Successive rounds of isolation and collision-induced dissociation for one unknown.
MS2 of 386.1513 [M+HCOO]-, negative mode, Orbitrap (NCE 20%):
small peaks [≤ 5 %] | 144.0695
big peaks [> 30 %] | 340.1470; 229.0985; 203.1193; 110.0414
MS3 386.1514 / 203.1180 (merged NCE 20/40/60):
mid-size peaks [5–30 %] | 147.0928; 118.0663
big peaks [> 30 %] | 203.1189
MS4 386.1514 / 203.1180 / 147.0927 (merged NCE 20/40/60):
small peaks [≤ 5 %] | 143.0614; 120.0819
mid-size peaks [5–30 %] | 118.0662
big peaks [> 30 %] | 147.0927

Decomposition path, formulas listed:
C20H21FN3O4-, minus C8H6FNO3 gives C12H15N2O-, minus C3H4O gives C9H11N2-
Neutral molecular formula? C19H20FN3O2
Molecular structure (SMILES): C1Cc2ccc(NC(=O)Nc3ccccc3F)cc2CN1C(=O)CC
